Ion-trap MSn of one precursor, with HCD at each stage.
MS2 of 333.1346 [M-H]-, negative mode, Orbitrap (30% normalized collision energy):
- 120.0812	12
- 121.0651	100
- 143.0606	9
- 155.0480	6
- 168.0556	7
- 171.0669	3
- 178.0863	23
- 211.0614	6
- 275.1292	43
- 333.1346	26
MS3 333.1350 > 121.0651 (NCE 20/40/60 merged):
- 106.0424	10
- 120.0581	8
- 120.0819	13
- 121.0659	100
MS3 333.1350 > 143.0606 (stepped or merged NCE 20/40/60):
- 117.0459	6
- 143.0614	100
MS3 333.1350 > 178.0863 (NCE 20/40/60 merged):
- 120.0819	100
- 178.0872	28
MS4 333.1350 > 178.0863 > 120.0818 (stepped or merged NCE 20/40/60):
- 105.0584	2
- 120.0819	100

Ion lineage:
C19H17N4O2- -(C11H8N4O)-> C8H9O-
C19H17N4O2- -(C10H10N2O2)-> C9H7N2-
C19H17N4O2- -(C9H5N3)-> C10H12NO2- -(C2H2O2)-> C8H10N-
FORMULA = C19H18N4O2
SMILES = Cc1cc(C)cc(OCC(=O)NN=Cc2cnc3ccccc3n2)c1
NAME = 2-(3,5-dimethylphenoxy)-N'-(2-quinoxalinylmethylene)acetohydrazide
